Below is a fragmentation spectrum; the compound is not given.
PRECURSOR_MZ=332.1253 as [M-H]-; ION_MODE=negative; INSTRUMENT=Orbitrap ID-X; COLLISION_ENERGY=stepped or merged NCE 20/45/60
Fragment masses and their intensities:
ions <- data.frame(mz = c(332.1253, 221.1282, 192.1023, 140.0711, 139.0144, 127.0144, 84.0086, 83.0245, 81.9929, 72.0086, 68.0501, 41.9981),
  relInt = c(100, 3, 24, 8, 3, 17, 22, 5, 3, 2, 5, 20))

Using [M-H]-, the arithmetic 332.1253 + 1.0073 gives 333.1326 Da for M.
Searched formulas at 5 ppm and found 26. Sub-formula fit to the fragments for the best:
C16H19N3O5 +0.3 ppm, 100%
C11H20ClN7O3 +2.9 ppm, 100%
C13H20FN3O6 -3.1 ppm, 100%
Rather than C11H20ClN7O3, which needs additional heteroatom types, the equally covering C16H19N3O5 is selected (+0.3 ppm, RDBE 9).
Annotated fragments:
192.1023 C11H14NO2-, loss of C5H4N2O3
140.0711 C7H10NO2-, loss of C9H8N2O3
127.0144 C4H3N2O3-, loss of C12H15NO2
84.0086 C3H2NO2-, loss of C13H16N2O3
83.0245 C3H3N2O-, loss of C13H15NO4
68.0501 C4H6N-, loss of C12H12N2O5
41.9981 CNO-, loss of C15H18N2O4; cyanate
Substructure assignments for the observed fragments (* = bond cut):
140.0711 *NC(=O)C1CC2CCC1O2
127.0144 *N(*)C(=O)c1coc(=O)[nH]1
84.0086 *c1coc(=O)[nH]1
Match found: C16H19N3O5 / O=C(NC1C2CN(C(=O)c3coc(=O)[nH]3)CC21)C1CC2CCC1O2
